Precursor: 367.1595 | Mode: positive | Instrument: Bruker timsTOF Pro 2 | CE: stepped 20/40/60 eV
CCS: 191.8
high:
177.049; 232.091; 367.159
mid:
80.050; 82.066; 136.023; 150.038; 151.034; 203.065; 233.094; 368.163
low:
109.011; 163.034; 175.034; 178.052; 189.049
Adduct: [M+H]+
Formula: C20H22N4OS
Smiles: Cc1ccccc1NC(=O)CN1CCN(c2nc3ccccc3s2)CC1
